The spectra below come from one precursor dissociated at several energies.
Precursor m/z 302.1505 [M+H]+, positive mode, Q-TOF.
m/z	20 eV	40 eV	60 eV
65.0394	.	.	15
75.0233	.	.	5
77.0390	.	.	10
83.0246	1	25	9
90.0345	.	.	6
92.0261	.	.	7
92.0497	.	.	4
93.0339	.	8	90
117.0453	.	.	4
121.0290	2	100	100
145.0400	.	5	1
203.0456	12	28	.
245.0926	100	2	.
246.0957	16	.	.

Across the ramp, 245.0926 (C13H13N2O3+) is the base peak at the low end and 121.0290 (C7H5O2+) at the high end.
1. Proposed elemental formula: C16H19N3O3
2. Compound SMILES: CC(C)c1noc(COc2ccc(C(=O)NC3CC3)cc2)n1
